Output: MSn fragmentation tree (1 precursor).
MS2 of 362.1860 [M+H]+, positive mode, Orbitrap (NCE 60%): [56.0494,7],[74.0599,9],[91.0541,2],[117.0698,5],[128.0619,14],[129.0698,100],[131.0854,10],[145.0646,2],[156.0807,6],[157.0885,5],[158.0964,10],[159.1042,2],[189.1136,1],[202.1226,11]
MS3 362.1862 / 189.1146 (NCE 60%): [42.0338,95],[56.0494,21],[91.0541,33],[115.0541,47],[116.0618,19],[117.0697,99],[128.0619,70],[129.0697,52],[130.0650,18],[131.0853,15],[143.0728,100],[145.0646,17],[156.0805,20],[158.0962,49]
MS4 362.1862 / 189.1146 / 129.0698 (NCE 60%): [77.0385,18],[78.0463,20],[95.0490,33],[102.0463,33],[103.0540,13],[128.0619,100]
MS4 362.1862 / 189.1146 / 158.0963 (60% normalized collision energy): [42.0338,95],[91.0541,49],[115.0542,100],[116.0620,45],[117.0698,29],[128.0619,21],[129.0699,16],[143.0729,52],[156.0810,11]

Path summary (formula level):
C22H24N3O2+, minus C10H9N2O gives C12H15NO+, minus C2H6NO gives C10H9+
C22H24N3O2+, minus C10H9N2O gives C12H15NO+, minus CH3O gives C11H12N+
Top-ranked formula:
C22H23N3O2
Annotated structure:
Cc1ccccc1-c1noc(CN2CCOC3(CCc4ccccc43)C2)n1
